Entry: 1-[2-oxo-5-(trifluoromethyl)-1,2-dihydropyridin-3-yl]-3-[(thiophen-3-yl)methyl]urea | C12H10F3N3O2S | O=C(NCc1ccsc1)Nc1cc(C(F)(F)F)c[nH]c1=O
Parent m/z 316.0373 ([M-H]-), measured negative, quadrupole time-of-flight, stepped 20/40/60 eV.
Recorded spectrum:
[107.0047=2 134.9997=4 157.0217=35[C6H3F2N2O-] 177.0281=89[C6H4F3N2O-] 183.0009=12[C7HF2N2O2-] 203.0074=100[C7H2F3N2O2-]]
